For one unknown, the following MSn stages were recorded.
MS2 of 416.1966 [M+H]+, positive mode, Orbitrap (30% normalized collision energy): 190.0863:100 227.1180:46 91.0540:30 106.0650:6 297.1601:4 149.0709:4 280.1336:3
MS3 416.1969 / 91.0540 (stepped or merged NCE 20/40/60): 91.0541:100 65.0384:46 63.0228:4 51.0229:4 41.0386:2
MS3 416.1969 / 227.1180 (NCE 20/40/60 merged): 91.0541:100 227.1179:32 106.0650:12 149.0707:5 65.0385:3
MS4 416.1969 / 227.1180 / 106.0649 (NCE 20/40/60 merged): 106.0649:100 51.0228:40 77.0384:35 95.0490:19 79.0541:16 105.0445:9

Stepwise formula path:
C25H26N3O3+, minus C18H19N3O3 gives C7H7+
C25H26N3O3+, minus C11H11NO2 gives C14H15N2O+, minus C7H7NO gives C7H8N+
Best-fit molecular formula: C25H25N3O3
Proposed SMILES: COc1ccc(N2CC(NC(=O)N(Cc3ccccc3)c3ccccc3)CC2=O)cc1
